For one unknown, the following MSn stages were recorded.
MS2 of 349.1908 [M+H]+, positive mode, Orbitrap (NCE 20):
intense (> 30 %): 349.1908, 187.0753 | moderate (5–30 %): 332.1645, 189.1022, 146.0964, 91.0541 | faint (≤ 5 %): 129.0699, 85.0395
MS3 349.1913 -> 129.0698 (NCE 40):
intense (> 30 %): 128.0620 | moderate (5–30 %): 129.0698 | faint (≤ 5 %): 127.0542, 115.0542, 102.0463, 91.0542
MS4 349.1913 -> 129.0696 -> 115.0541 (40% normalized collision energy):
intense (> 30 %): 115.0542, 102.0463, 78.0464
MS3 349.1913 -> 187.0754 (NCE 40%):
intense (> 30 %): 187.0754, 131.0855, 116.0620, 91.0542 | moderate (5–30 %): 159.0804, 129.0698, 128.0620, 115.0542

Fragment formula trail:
C22H25N2O2+ -(C12H16N2O2)-> C10H9+ -(CH2)-> C9H7+
C22H25N2O2+ -(C10H14N2)-> C12H11O2+
Chemical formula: C22H24N2O2
SMILES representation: N1(C(=O)c2oc3c(C)ccc(C)c3c2C)CC(N)C(c2ccccc2)C1
